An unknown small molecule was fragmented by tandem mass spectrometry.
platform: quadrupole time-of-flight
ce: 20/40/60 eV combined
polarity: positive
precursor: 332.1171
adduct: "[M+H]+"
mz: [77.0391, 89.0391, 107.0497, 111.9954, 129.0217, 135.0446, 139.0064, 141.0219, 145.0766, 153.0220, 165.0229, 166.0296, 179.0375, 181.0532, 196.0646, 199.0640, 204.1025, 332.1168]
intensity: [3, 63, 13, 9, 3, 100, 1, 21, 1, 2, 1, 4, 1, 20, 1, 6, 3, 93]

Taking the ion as [M+H]+, the neutral mass is 332.1171 - 1.0073 = 331.1098 Da.
Accurate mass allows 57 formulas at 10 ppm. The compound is C17H18ClN3O2 (+3.2 ppm, 10 rings plus double bonds).
Key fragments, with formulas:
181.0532 C9H10ClN2+, loss of C8H9NO2
141.0219 C6H6ClN2+, loss of C11H13NO2
135.0446 C8H7O2+, loss of C9H12ClN3
107.0497 C7H7O+, loss of C10H12ClN3O
89.0391 C7H5+, loss of C10H14ClN3O2
Interpreted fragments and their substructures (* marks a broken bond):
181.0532 *C1CCN(c2ncccc2Cl)C1
135.0446 *C(=O)c1cccc(CO)c1
107.0497 *c1cccc(CO)c1
89.0391 *Cc1cccc(*)c1
The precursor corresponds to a C17H18ClN3O2 species with structure O=C(NC1CCN(c2ncccc2Cl)C1)c1cccc(CO)c1.
